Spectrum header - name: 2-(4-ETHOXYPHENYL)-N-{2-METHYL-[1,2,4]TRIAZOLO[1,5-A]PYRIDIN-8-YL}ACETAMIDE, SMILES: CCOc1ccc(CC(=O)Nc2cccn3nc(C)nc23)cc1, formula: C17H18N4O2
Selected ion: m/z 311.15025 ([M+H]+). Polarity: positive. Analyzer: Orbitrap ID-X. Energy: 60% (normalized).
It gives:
149.08176 (0.13),
135.08003 (0.15),
107.04867 (1.00)
